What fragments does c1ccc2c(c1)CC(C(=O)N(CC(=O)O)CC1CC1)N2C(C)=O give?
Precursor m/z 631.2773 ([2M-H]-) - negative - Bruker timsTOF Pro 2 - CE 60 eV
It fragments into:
(116.0506 44) = C8H6N-
(146.0620 3) = C9H8NO-
(158.0610 100) = C10H8NO-
(229.1367 5) = C14H17N2O-
(253.1348 7) = C16H17N2O-
(271.1453 11) = C16H19N2O2-
